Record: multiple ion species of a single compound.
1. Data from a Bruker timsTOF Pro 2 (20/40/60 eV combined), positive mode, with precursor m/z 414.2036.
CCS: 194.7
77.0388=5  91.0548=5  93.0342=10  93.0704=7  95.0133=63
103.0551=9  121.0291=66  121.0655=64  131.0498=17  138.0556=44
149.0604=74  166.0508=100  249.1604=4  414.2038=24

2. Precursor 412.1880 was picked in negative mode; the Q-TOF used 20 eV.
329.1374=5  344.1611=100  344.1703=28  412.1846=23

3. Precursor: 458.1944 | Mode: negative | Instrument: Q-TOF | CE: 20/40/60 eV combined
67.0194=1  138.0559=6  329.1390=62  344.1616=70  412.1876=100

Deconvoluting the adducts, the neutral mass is 413.1963 from 414.2036 as [M+H]+, 413.1953 from 412.1880 as [M-H]-, 413.1962 from 458.1944 as [M+HCOO]-.
- What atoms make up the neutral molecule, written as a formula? C22H27N3O5
- Fragment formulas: from the [M+HCOO]- precursor, 412.1876 C22H26N3O5-; 344.1616 C18H22N3O4-; 138.0559 C7H8NO2-
- Structure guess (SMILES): CCOc1ccccc1C(=O)N1CCC(NC(=O)CN(C)C(=O)c2ccco2)CC1
